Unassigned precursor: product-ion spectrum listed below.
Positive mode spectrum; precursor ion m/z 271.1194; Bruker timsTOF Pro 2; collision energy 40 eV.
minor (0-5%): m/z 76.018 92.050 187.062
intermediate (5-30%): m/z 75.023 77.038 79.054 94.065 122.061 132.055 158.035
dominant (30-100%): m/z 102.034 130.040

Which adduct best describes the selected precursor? [M+H]+. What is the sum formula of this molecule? C14H14N4O2. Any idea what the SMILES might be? O=C(c1nnc2ccccc2n1)N1CC(O)C2(CC2)C1.
